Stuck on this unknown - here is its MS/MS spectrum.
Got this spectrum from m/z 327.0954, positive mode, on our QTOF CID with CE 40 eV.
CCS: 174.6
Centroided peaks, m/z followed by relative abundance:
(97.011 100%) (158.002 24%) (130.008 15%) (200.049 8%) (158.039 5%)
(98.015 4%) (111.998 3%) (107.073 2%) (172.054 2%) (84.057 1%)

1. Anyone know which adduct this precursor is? [M+H]+
2. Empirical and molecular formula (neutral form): C13H18N4O2S2
3. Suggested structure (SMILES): CCCn1c(O)nnc1SCC(=O)N(C)Cc1cccs1
